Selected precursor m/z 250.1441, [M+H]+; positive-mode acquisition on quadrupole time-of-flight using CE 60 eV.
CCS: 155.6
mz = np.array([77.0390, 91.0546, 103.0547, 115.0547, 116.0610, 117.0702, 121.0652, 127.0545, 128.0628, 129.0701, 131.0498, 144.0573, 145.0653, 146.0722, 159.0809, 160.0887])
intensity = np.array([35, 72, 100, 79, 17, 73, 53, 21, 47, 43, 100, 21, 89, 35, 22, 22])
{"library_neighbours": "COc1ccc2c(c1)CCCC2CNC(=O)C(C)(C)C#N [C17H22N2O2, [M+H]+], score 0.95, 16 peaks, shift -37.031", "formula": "C14H19NO3", "fragments": "145.0653 C10H9O+; 131.0498 C9H7O+; 128.0628 C10H8+; 121.0652 C8H9O+; 117.0702 C9H9+; 115.0547 C9H7+; 103.0547 C8H7+; 91.0546 C7H7+", "diagnostic_ions": "91.0546 = benzyl/tropylium, 77.0390 = phenyl", "smiles": "COc1ccc2c(c1)CCCC2CNC(=O)CO"}
